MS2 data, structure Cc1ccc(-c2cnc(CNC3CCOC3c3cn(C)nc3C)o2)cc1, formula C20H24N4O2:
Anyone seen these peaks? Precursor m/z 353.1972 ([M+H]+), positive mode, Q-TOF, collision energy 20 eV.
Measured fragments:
s, >30%: m/z 172.0765,335.1871
m, 5-30%: m/z 117.0703,163.1109,165.1028,268.1450,280.1454,323.1873,353.1979
w, <5%: m/z 162.1035,181.1220,257.1290
CCS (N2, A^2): 190.7
